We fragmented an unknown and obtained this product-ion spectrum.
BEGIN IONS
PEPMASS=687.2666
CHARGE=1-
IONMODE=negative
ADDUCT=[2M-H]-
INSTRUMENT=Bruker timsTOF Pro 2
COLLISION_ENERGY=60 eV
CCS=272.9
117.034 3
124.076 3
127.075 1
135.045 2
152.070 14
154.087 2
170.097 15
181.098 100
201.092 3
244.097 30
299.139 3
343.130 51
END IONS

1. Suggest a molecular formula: C18H20N2O5
2. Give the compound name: 4-({[4-(3-methyl-1,2-oxazol-5-yl)oxan-4-yl]carbamoyl}methyl)benzoic acid
3. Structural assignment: Cc1cc(C2(NC(=O)Cc3ccc(C(=O)O)cc3)CCOCC2)on1
